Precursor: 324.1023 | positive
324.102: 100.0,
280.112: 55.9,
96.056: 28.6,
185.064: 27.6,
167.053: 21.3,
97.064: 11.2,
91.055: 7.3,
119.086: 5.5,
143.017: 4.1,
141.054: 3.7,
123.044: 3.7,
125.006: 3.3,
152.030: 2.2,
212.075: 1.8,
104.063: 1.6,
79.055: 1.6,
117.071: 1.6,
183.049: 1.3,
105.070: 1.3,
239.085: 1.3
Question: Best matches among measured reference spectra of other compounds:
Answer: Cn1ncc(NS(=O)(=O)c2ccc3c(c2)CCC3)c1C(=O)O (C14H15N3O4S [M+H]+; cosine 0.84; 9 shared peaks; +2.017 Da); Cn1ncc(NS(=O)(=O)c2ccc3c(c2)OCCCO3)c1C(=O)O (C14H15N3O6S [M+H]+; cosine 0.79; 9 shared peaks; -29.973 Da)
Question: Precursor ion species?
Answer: [M+H]+
Question: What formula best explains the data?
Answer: C14H17N3O4S
Question: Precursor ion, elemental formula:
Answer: C14H18N3O4S+
Question: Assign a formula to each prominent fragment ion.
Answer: 280.112 C13H18N3O2S+; 185.064 C9H13O2S+; 167.053 C9H11OS+; 96.056 C4H6N3+; 91.055 C7H7+
Question: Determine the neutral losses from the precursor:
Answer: CO2 (carbon dioxide) to 280.112
Question: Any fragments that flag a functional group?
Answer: 91.055 = benzyl/tropylium
Question: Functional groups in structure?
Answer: carboxylic acid; sulfonamide; benzene ring; pyrazole
Question: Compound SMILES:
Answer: CC(C)c1cccc(S(=O)(=O)Nc2cnn(C)c2C(=O)O)c1
Question: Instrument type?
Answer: Bruker timsTOF Pro 2
Question: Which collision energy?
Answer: 20/40/60 eV combined
Question: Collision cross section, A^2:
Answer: 180.2
